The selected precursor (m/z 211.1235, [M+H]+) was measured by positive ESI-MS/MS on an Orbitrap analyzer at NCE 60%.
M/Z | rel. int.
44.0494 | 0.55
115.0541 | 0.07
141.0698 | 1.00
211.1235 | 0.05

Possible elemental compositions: C14H14N2 (+2.5 ppm), C11H15FN2O (-2.9 ppm). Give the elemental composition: C14H14N2. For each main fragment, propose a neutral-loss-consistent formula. 141.0698 C11H9+; 44.0494 C2H6N+. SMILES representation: c1ccc2c(CC3=NCCN3)cccc2c1. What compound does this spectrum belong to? naphazoline.
